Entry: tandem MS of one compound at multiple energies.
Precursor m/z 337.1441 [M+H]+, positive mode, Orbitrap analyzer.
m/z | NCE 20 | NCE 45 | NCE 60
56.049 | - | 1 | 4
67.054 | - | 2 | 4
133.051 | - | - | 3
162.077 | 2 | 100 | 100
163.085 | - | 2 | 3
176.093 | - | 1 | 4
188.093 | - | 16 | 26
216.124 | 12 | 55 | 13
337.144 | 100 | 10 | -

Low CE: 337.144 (C14H21N6O2S+) most intense. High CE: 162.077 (C7H8N5+) most intense.
- what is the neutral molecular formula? C14H20N6O2S
- Proposed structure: Cn1ncc2c(N3CCC(NS(=O)(=O)C4CC4)CC3)ncnc21
